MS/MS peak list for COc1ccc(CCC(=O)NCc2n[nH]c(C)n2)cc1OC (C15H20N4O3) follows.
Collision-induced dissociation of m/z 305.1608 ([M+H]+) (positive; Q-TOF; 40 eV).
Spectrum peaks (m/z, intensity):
> 30 %: 96.056 [C4H6N3+],113.083 [C4H9N4+],151.076 [C9H11O2+] | 5–30 %: 84.057 [C3H6N3+],107.050 [C7H7O+] | ≤ 5 %: 108.057,232.109
Ion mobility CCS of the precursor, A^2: 163.8
